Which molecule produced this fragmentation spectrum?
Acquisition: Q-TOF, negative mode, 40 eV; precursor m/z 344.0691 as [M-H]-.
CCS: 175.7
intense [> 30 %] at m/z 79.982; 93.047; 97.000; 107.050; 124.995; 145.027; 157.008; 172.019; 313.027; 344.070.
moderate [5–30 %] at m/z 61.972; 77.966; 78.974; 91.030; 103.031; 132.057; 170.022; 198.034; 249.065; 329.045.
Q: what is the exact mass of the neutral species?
345.0759
Looking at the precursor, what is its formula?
C14H13F3N3O2S-
Which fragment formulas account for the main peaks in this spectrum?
313.027 C13H8F3N2O2S-, 172.019 C5H6N3O2S-, 157.008 C5H5N2O2S-, 145.027 C7H4F3-, 79.982 H2NO2S-
What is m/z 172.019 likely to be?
C5H6N3O2S-
How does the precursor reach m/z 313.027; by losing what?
CH5N
Neutral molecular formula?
C14H14F3N3O2S
Calculate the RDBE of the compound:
8
Which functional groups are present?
aniline nitrogen, sulfonamide, benzene ring, pyridine, trifluoromethyl
Q: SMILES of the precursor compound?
CC(Nc1ncccc1S(N)(=O)=O)c1ccc(C(F)(F)F)cc1
